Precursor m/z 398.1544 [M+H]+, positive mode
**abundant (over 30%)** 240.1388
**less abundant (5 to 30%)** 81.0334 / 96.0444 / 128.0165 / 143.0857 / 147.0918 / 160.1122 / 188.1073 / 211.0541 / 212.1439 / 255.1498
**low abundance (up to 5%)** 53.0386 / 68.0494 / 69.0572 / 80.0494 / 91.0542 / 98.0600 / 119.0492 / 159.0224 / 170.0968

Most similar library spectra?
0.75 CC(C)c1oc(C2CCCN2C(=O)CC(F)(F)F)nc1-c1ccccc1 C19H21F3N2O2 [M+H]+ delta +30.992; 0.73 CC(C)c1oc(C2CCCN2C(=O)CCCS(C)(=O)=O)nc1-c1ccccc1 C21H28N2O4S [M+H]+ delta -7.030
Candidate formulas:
C14H23N9OS2 (+1.1 ppm), C21H23N3O3S (+2.8 ppm), C12H27Cl2F2N5O3 (+3.1 ppm), C13H19N9O6 (+3.3 ppm); 64 CHNOPSFCl formulas within 5 ppm
Elemental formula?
C21H23N3O3S
Precursor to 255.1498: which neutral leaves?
C5H5NO2S
Detected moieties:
sulfonamide, benzene ring, pyridine, pyrrolidine
Putative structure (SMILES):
CC(C)c1oc(C2CCCN2S(=O)(=O)c2ccccn2)nc1-c1ccccc1
Instrument:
Orbitrap ID-X
Which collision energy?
45% (normalized)
